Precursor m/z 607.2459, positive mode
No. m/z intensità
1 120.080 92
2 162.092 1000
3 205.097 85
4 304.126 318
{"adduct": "[2M+H]+", "neutral_mass": "303.1195", "formula": "C13H16F3N3O2", "fragments": "304.126 C13H17F3N3O2+; 162.092 C10H12NO+; 120.080 C8H10N+", "smiles": "c1ccc(NC(C)=O)cc1C(C)NC(=O)NCC(F)(F)F", "instrument": "Bruker timsTOF Pro 2", "collision_energy": "20/40/60 eV combined", "ccs": "221.0"}
